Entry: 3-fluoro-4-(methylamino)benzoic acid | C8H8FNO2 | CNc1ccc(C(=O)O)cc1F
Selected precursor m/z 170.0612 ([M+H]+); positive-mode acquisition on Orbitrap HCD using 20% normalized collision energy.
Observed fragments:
Ion m/z: 106.0649 109.0146 111.0477 124.0556 126.0712 152.0506 155.0377 170.0612
Int.: 3 3 8 2 28 18 61 100
label: [C7H8N+] - [C6H6FN+] [C7H7FN+] [C7H9FN+] [C8H7FNO+] [C7H6FNO2+] [C8H9FNO2+]
